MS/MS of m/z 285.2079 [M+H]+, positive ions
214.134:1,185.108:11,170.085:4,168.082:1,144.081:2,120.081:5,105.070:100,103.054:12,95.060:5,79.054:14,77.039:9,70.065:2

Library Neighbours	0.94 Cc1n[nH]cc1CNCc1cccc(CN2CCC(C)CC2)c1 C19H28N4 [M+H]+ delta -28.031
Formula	C17H24N4
Precursor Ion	C17H25N4+
Fragments	105.070 C8H9+; 103.054 C8H7+; 79.054 C6H7+
Rdbe	8
Smiles	c1(C)n[nH]cc1CNCc1cccc(CN2CCCC2)c1
Instrument	Bruker timsTOF Pro 2
Collision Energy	40 eV
Ccs	160.9
